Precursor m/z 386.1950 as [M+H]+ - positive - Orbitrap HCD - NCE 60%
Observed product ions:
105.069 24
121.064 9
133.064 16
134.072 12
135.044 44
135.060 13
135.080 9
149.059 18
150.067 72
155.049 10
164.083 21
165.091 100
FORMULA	C22H27NO5
SMILES	C(Cc1ccc(OC)c(OC)c1)NC(=O)COc1cccc2c1OC(C)(C)C2
